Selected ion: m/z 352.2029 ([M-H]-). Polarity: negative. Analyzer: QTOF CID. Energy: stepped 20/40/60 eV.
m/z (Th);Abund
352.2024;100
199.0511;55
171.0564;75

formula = C21H27N3O2
fragments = 199.0511 C11H7N2O2-; 171.0564 C10H7N2O-
smiles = O=C(CCc1nc2ccccc2c(=O)[nH]1)N1CCCC1CC1CCCC1
